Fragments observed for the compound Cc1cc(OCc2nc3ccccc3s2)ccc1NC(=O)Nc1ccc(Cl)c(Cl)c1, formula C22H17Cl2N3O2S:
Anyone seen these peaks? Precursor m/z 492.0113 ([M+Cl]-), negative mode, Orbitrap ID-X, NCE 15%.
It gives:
"456.0329","100"
"159.9725","78"
"295.0536","45"
"492.0090","25"
"308.0112","7"
"134.0072","4"
"307.0036","3"
